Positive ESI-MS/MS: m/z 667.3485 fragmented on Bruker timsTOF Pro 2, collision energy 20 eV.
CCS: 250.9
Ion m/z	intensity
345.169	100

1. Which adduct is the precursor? [2M+Na]+
2. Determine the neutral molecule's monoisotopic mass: 322.1794
3. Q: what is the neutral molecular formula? C19H22N4O
